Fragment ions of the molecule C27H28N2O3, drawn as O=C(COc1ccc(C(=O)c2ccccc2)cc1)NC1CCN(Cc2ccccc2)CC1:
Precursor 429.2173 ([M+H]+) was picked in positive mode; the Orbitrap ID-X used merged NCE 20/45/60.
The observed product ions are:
above 30% of base peak: 91.0540 [C7H7+] | 5-30%: 174.1280 [C12H16N+]	429.2179 [C27H29N2O3+]	82.0649 [C5H8N+] | below 5%: 65.0384 [C5H5+]	105.0333 [C7H5O+]
